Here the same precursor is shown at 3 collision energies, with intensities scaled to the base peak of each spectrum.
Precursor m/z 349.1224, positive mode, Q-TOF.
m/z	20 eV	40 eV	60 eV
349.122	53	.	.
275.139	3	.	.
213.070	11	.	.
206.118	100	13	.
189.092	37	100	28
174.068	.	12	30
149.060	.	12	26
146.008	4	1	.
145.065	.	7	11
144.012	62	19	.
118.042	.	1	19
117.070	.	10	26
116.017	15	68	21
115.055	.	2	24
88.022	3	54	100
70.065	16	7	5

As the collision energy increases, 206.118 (C12H16NO2+) gives way to 88.022 (C3H6NS+) as the dominant ion.
So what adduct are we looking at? [M+H]+
Which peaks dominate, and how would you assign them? 206.118 C12H16NO2+; 189.092 C12H13O2+; 174.068 C11H10O2+; 149.060 C9H9O2+; 145.065 C10H9O+; 144.012 C5H6NO2S+; 118.042 C8H6O+; 117.070 C9H9+
Molecular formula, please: C17H20N2O4S
Top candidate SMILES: O=C1CSCN1CC(=O)N1CCCC1c1cccc2c1OCCO2
